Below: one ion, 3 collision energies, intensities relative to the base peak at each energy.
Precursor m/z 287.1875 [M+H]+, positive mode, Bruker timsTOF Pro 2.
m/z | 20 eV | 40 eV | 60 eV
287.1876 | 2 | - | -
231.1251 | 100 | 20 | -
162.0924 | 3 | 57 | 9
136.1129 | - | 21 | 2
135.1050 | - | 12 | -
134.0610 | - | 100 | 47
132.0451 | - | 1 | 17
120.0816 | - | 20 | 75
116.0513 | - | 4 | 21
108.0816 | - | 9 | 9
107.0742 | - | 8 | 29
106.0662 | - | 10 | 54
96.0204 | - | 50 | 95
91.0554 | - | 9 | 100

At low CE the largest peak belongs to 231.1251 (C12H15N4O+); by high CE, 91.0554 (C7H7+) is largest.
Question: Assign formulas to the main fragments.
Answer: 231.1251 C12H15N4O+, 162.0924 C10H12NO+, 136.1129 C9H14N+, 135.1050 C9H13N+, 134.0610 C8H8NO+, 132.0451 C8H6NO+, 120.0816 C8H10N+, 116.0513 C8H6N+
Question: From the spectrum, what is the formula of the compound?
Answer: C16H22N4O
Question: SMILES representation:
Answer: c1ccc(N(CC)C(=O)c2ncn(C(C)(C)C)n2)c(C)c1
